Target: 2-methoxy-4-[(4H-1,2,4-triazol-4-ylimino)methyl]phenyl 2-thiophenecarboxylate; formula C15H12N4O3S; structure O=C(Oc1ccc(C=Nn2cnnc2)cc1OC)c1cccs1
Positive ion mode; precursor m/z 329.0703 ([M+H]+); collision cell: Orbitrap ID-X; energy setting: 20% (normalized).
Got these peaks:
70.040 100 C2H4N3+
260.038 96 C13H10NO3S+
110.990 32 C5H3OS+
329.070 13 C15H13N4O3S+
261.033 5
